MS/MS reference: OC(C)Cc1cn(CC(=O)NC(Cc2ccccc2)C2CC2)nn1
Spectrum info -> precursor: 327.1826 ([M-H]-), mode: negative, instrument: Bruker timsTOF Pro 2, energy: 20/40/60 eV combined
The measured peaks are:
91.0560 (0.035) 137.0717 (0.064) 140.0824 (0.162) 153.0666 (0.071) 155.0827 (0.692)
183.0891 (0.050) 283.1570 (0.039) 327.1831 (1.000)
Ion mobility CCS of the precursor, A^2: 185.6
